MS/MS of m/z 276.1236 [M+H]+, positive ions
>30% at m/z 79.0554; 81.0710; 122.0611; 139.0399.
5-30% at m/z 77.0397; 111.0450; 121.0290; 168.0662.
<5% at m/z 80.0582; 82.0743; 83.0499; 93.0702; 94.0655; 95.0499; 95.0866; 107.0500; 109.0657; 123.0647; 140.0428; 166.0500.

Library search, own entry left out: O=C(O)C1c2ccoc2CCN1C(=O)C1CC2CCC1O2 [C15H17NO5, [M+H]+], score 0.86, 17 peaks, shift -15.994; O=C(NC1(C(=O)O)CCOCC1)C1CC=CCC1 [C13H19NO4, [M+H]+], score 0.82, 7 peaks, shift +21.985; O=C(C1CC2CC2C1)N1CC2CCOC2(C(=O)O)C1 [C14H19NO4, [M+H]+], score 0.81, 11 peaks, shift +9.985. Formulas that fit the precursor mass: C15H17NO4 (+2.1 ppm), C13H19F2NOS (+2.8 ppm), C10H17F4NO3 (+6.8 ppm); 18 CHNOPSFCl formulas within 10 ppm. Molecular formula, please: C15H17NO4. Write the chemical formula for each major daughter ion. 168.0662 C8H10NO3+, 139.0399 C7H7O3+, 122.0611 C7H8NO+, 121.0290 C7H5O2+, 111.0450 C6H7O2+, 81.0710 C6H9+, 79.0554 C6H7+, 77.0397 C6H5+. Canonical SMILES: OC(=O)C1c2ccoc2CCN1C(=O)C1CC2CC2C1. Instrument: Bruker timsTOF Pro 2. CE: 40 eV. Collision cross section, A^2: 159.8.
